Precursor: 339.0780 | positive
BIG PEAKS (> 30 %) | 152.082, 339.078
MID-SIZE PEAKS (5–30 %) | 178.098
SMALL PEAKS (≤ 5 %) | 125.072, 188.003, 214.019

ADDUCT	[M+H]+
FORMULA	C15H16Cl2N4O
GROUPS	aniline nitrogen; benzene ring; piperazine; aryl chloride
SMILES	Cn1ccnc(N2CCN(c3c(Cl)cccc3Cl)CC2)c1=O
INSTRUMENT	Bruker timsTOF Pro 2
COLLISION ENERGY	20 eV
CCS	174.9
